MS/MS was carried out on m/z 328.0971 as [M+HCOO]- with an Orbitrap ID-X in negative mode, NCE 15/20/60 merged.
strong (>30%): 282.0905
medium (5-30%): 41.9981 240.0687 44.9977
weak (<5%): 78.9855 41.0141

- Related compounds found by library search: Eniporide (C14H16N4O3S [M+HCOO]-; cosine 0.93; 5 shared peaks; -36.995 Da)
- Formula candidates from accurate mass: C12H17N3O3S (-0.6 ppm), C10H19FNO5P (+1.4 ppm), C12H14F5NO (-2.3 ppm); 14 CHNOPSFCl formulas within 5 ppm
- What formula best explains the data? C12H17N3O3S
- Assigned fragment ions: 282.0905 C12H16N3O3S-; 78.9855 CH3O2S-; 41.9981 CNO-
- Based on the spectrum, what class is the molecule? Prenol lipids / Monoterpenoids
- In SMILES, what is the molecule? CC(C)c1ccc(C(=O)N=C(N)N)cc1S(C)(=O)=O
